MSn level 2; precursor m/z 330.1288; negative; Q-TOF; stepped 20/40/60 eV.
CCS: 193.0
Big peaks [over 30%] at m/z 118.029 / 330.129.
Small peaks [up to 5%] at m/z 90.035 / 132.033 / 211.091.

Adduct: [M-H]-
Neutral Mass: 331.1354
Formula: C17H21N3O2S
Smiles: Oc1ccc(-c2nnc(NC3CCOC4(CCCC4)C3)s2)cc1
